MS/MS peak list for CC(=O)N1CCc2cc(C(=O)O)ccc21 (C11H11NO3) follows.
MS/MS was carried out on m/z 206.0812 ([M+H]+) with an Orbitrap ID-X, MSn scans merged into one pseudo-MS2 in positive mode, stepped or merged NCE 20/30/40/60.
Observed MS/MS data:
30-100%: 120.0807 [C8H10N+]	118.0650 [C8H8N+]	206.0812 [C11H12NO3+]	91.0541 [C7H7+]
5-30%: 164.0706 [C9H10NO2+]	77.0385 [C6H5+]	65.0385	95.0491 [C6H7O+]	146.0599 [C9H8NO+]	119.0728 [C8H9N+]	103.0541 [C8H7+]	51.0229	162.0914 [C10H12NO+]	117.0572 [C8H7N+]
0-5%: 43.0177 [C2H3O+]	93.0573 [C6H7N+]	89.0385 [C7H5+]
